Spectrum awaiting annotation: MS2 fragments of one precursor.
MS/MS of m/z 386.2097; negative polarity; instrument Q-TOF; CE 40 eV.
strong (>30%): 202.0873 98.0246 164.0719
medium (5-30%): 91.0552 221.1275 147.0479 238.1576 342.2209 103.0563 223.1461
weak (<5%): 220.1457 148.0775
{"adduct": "[M-H]-", "formula": "C21H29N3O4", "smiles": "CCN1CCCC1CN1CC(C(=O)NC(Cc2ccccc2)C(=O)O)CC1=O", "name": "(2S)-2-({1-[(1-ethylpyrrolidin-2-yl)methyl]-5-oxopyrrolidin-3-yl}formamido)-3-phenylpropanoic acid"}
